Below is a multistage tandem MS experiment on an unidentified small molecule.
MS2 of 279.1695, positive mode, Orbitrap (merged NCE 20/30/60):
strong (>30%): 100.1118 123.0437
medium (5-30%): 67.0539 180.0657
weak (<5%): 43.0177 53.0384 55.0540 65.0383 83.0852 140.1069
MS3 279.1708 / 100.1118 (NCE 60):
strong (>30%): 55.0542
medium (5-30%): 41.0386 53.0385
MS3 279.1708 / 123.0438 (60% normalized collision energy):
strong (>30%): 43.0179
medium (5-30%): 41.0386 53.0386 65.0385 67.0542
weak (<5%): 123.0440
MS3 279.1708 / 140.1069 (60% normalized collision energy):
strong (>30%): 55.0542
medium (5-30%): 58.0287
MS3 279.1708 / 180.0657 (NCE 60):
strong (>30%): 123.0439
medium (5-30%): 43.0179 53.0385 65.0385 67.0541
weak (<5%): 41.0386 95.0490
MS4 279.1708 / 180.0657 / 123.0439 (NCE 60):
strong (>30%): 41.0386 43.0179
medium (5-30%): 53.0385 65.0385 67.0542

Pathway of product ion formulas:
C15H23N2O3+, minus C9H9NO3 gives C6H14N+
C15H23N2O3+, minus C8H16N2O gives C7H7O2+
C15H23N2O3+, minus C7H9NO2 gives C8H14NO+
C15H23N2O3+, minus C6H13N gives C9H10NO3+, minus C2H3NO gives C7H7O2+
- Selected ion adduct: [M+H]+
- Which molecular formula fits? C15H22N2O3
- Proposed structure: Cc1coc(C)c1C(=O)NCC(=O)NC1CCCCC1
- Which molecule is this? N-cyclohexyl-2-[(2,4-dimethylfuran-3-yl)formamido]acetamide
